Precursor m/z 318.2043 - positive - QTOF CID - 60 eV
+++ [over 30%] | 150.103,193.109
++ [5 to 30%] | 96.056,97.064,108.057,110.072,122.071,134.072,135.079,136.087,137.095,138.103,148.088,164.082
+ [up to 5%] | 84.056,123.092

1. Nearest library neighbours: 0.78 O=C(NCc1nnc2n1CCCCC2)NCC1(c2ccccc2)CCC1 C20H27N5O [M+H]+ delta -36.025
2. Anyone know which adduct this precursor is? [M+H]+
3. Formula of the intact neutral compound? C15H23N7O
4. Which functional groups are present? urea; piperidine; imidazole
5. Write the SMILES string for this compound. Cn1cnnc1C1CCCN(C(=O)NCCCn2ccnc2)C1
